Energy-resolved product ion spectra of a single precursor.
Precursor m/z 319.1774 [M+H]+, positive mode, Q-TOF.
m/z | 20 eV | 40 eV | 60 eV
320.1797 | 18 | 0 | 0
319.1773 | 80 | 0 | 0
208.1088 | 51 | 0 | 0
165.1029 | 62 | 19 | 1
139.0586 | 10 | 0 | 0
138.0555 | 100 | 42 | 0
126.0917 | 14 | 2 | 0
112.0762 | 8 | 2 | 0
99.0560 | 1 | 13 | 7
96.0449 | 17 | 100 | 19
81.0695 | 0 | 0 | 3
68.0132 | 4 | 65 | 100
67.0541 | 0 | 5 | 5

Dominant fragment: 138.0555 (C7H8NO2+) at low energy, 68.0132 (C3H2NO+) at high energy.
Which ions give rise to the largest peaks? 208.1088 C10H14N3O2+, 165.1029 C9H13N2O+, 138.0555 C7H8NO2+, 126.0917 C7H12NO+, 99.0560 C4H7N2O+, 96.0449 C5H6NO+, 68.0132 C3H2NO+. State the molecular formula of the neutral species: C16H22N4O3. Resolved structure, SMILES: C(=O)(NC1CCC(Cc2nnc(C)o2)C1)c1c(CC)noc1C.
